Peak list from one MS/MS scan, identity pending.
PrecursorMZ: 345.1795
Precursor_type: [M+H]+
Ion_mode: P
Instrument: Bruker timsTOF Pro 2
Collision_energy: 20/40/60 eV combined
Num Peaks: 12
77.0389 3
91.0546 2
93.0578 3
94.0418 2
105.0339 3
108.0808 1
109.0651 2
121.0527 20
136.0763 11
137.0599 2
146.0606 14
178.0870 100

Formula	C17H23F3N2O2
Smiles	COc1ccc(CNC2CCC(C(F)(F)F)CC2)cc1NC(C)=O
Name	N-[2-methoxy-5-({[4-(trifluoromethyl)cyclohexyl]amino}methyl)phenyl]acetamide
